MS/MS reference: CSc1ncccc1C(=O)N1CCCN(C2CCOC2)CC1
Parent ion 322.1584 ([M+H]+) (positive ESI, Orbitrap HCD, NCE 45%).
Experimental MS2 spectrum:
strong (>30%): 152.016 [C7H6NOS+]
medium (5-30%): 124.021 [C6H6NS+] 209.075 [C10H13N2OS+]
weak (<5%): 96.044 [C5H6NO+] 151.032 [C7H7N2S+]
